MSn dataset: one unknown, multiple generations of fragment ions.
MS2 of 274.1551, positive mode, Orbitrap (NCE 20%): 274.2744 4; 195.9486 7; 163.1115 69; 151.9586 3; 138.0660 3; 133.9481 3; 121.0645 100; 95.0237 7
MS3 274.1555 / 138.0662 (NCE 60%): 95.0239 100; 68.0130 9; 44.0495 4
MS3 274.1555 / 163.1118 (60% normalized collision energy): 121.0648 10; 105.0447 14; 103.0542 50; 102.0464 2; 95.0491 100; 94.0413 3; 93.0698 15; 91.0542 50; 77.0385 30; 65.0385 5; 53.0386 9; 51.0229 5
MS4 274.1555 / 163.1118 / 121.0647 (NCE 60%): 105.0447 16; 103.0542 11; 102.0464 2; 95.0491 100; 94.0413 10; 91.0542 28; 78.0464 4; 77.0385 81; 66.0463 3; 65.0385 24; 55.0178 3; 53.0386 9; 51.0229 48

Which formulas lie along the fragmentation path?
C15H20N3O2+, minus C9H12O gives C6H8N3O+
C15H20N3O2+, minus C4H5N3O gives C11H15O+, minus C3H6 gives C8H9O+
Question: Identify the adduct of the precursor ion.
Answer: [M+H]+
Question: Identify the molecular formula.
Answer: C15H19N3O2
Question: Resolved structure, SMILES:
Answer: c1(OC(C)C)ccc(C(C)NC(=O)c2cn[nH]c2)cc1
